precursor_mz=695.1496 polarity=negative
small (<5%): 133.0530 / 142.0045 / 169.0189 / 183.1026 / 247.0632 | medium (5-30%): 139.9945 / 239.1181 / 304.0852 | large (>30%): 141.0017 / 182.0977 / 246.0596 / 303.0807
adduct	[2M-H]-
formula	C16H16N2O5S
fragments	303.0807 C15H15N2O3S-, 246.0596 C13H12NO2S-, 141.0017 C6H5O2S-
smiles	CNC(=O)c1ccc(S(=O)(=O)Nc2cccc(CC(=O)O)c2)cc1
instrument	Bruker timsTOF Pro 2
collision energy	60 eV
ccs	235.6
